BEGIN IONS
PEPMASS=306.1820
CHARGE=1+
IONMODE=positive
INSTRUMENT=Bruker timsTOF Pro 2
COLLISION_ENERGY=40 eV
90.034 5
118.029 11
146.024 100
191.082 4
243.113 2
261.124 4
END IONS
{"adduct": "[M+H]+", "formula": "C16H23N3O3", "fragments": "261.124 C14H17N2O3+, 191.082 C10H11N2O2+, 146.024 C8H4NO2+, 118.029 C7H4NO+, 90.034 C6H4N+", "neutral_losses": "C2H7N (dimethylamine or ethylamine) to 261.124", "smiles": "CN(C)C(=O)Nc1cccc(C(=O)N2CC(O)C(C)(C)C2)c1"}
